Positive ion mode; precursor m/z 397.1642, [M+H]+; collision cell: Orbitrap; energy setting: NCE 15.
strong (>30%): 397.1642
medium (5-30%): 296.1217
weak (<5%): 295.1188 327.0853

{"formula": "C23H24O6", "groups": "ester, methoxy, benzene ring", "smiles": "CCCCCOC(=O)COc1ccc2c(=O)c(-c3ccccc3OC)coc2c1", "name": "pentyl {[3-(2-methoxyphenyl)-4-oxo-4H-chromen-7-yl]oxy}acetate"}
